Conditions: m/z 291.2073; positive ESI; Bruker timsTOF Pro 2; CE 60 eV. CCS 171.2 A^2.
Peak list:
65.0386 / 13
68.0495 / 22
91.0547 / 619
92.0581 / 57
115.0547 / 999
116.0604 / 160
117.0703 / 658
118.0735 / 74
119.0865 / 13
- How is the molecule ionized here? [M+H]+
- What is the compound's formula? C17H26N2O2
- What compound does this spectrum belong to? rac-1-[(3R,4S)-1-[(3,4-dihydro-1H-2-benzopyran-5-yl)methyl]-4-ethoxypyrrolidin-3-yl]methanamine
- Molecular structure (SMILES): CCOC1CN(Cc2cccc3c2CCOC3)CC1CN
